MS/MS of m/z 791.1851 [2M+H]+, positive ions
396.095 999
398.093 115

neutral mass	395.0875
formula	C19H17N5OS2
instrument	Bruker timsTOF Pro 2
collision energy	40 eV
ccs	274.6
